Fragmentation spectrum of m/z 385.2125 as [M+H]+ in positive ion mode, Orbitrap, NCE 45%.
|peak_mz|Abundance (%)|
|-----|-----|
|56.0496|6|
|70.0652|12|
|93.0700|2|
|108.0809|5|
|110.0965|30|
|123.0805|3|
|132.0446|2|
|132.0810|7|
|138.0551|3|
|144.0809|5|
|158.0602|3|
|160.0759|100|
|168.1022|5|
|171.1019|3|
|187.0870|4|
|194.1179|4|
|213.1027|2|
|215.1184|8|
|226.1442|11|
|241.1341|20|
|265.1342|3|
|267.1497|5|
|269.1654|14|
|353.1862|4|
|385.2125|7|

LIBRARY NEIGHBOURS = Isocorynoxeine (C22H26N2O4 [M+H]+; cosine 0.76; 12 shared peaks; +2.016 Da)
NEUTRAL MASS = 384.2049
FORMULA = C22H28N2O4
FRAGMENTS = 241.1341 C15H17N2O+, 160.0759 C10H10NO+, 110.0965 C7H12N+
GROUPS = ester, lactam, methoxy, tertiary amine, benzene ring, piperidine, pyrrolidine
SMILES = CCC1CN2CCC3(C(=O)Nc4ccccc43)C2CC1C(=COC)C(=O)OC
MAIN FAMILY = Rubiaceae
